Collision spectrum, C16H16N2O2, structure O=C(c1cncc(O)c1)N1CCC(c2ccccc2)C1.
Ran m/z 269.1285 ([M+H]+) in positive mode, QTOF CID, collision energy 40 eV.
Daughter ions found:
tall (>30%) at m/z 124.040 [C6H6NO2+], 96.045 [C5H6NO+].
medium (5-30%) at m/z 146.097 [C10H12N+], 129.070 [C10H9+], 91.054 [C7H7+].
short (<5%) at m/z 269.128 [C16H17N2O2+], 131.086 [C10H11+], 122.024 [C6H4NO2+], 117.070 [C9H9+], 94.029 [C5H4NO+], 78.034 [C5H4N+], 68.050 [C4H6N+].
